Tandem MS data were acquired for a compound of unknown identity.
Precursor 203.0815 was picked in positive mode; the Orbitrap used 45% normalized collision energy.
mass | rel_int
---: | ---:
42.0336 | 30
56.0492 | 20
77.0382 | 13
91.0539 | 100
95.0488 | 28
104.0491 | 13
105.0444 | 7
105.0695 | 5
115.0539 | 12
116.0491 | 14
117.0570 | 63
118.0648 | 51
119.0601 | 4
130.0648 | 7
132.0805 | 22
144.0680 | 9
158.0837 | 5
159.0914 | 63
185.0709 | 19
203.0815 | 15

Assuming [M+H]+, what neutral mass results? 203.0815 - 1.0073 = 202.0742 Da.
4 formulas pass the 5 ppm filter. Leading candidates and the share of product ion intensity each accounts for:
C11H10N2O2 0.0 ppm, 100%
C8H14ClF3 +3.0 ppm, 0%
C6H11ClN6 +4.2 ppm, 13%
C6H13F3N2S -4.6 ppm, 10%
Alternative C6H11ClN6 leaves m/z 159.0914 unexplained; C11H10N2O2 annotates it as C10H11N2+.
Going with C11H10N2O2 here - most fragments fit it, 0.0 ppm off, RDBE 8.
Can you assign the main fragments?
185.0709 C11H9N2O+, loss of water (H2O)
159.0914 C10H11N2+, loss of carbon dioxide (CO2)
158.0837 C10H10N2+, loss of CHO2
144.0680 C9H8N2+, loss of C2H3O2
77.0382 C6H5+, loss of C5H6N2O2; phenyl
Which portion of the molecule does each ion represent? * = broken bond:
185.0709 *C(=O)c1cc(-c2ccccc2)nn1C
159.0914 *c1cc(-c2ccccc2)nn1C
158.0837 *c1cc(-c2ccccc2)nn1C
144.0680 *c1cc(-c2ccccc2)nn1*
Assigned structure c1cccc(-c2cc(C(=O)O)n(C)n2)c1; molecular formula C11H10N2O2.
